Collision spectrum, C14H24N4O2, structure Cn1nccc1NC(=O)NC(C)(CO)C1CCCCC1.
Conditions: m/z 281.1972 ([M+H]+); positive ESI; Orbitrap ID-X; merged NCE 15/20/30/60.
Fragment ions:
abundant: m/z 98.071 [C4H8N3+], 124.051 [C5H6N3O+], 158.154 [C9H20NO+]
less abundant: m/z 81.045 [C4H5N2+], 81.070 [C6H9+], 281.198 [C14H25N4O2+]
low abundance: m/z 56.050 [C3H6N+], 57.045, 71.060 [C3H7N2+], 83.048 [C3H5N3+], 96.056 [C4H6N3+], 123.117 [C9H15+]
